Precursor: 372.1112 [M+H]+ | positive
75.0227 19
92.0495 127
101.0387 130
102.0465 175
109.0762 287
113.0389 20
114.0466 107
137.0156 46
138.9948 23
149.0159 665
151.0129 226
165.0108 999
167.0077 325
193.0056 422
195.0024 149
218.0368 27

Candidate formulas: C19H18ClN3O3 (+0.7 ppm), C15H16F3N5OS (+3.1 ppm), C10H19FN5O7P (+8.9 ppm); 113 CHNOPSFCl formulas within 10 ppm
Elemental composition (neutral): C19H18ClN3O3
Note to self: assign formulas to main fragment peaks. 193.0056 C10H6ClO2+, 165.0108 C9H6ClO+, 149.0159 C9H6Cl+, 109.0762 C6H9N2+, 102.0465 C8H6+
Proposed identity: 2-[1-(6-chloro-2H-chromen-3-yl)-N-methylformamido]-N-(4-methylpyridin-2-yl)acetamide
Elucidated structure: C(=O)(CN(C)C(=O)C1=Cc2cc(Cl)ccc2OC1)Nc1cc(C)ccn1
MS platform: Bruker timsTOF Pro 2
CE: 60 eV
CCS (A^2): 195.1
